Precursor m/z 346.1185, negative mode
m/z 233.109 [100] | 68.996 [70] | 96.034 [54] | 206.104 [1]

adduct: [M-H]-
formula: C15H17F4N3O2
precursor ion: C15H16F4N3O2-
fragments: 233.109 C13H14FN2O-, 68.996 CF3-
groups: amide, tertiary amine, benzene ring, piperidine, trifluoromethyl, aryl fluoride
smiles: NC(=O)CN1CCC(c2ccc(F)cc2)C(NC(=O)C(F)(F)F)C1
instrument: Bruker timsTOF Pro 2
collision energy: 40 eV
ccs: 172.2
